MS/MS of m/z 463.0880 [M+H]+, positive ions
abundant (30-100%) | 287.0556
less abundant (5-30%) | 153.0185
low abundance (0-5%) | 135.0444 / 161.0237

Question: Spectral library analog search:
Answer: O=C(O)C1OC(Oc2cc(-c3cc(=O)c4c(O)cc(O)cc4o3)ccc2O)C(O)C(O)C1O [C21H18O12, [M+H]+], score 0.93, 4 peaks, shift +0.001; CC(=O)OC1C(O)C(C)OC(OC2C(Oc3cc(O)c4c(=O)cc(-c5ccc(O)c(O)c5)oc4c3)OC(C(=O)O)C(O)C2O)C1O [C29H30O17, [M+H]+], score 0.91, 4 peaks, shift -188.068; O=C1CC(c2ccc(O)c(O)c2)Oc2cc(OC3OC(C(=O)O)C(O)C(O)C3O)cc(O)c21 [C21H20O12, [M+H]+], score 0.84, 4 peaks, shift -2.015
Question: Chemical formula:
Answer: C21H18O12
Question: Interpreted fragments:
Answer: 287.0556 C15H11O6+; 153.0185 C7H5O4+
Question: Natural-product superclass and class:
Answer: Shikimates and Phenylpropanoids; Flavonoids; Flavones
Question: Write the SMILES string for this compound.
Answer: O=C(O)C1OC(Oc2cc(O)c3c(=O)cc(-c4ccc(O)c(O)c4)oc3c2)C(O)C(O)C1O
Question: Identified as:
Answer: Luteolin-7-glucuronide
Question: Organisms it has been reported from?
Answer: Cynara cardunculus, Sonchus arvensis, Tanacetum parthenium, Origanum vulgare and others
Question: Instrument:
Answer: Orbitrap ID-X
Question: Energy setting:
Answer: NCE 60%
